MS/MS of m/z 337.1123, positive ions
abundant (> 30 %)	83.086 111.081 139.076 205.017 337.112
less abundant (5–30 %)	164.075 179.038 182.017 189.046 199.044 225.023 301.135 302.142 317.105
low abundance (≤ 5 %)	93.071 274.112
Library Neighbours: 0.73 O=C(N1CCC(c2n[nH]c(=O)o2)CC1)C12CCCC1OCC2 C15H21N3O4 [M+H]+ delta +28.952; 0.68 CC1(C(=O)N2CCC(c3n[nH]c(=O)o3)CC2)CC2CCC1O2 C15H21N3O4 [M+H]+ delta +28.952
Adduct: [M+H]+
Formula: C17H18ClFN2O2
Rdbe: 9
Groups: benzene ring, aryl fluoride, aryl chloride
Smiles: C12(c3nc(CCc4c(F)cccc4Cl)no3)CCCC1OCC2
Instrument: Bruker timsTOF Pro 2
Collision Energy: 20 eV
Ccs: 168.3
